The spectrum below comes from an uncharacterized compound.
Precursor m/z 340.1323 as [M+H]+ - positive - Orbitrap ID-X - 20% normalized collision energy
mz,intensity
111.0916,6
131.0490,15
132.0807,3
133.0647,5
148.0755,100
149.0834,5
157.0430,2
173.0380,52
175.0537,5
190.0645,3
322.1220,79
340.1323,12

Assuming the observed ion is [M+H]+, M is 340.1323 - 1.0073 = 339.1250 Da.
Mass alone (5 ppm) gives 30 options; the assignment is C15H21N3O4S, error -0.7 ppm, RDBE 7.
So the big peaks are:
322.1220 C15H20N3O3S+, loss of water (H2O)
175.0537 C6H11N2O2S+, loss of C9H11NO2
173.0380 C6H9N2O2S+, loss of C9H13NO2
148.0755 C9H10NO+, loss of C6H12N2O3S
133.0647 C9H9O+, loss of C6H13N3O3S
131.0490 C9H7O+, loss of C6H15N3O3S
111.0916 C6H11N2+, loss of C9H11NO4S
For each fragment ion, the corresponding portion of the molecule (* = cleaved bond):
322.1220 *C1(CNS(=O)(=O)c2c(C)nn(C)c2C)CCCc2occc21
175.0537 *S(=O)(=O)c1c(C)nn(C)c1C
173.0380 *S(=O)(=O)c1c(C)nn(C)c1C
148.0755 *NCC1(*)CCCc2occc21
Match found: C15H21N3O4S / Cc1nn(C)c(C)c1S(=O)(=O)NCC1(O)CCCc2occc21
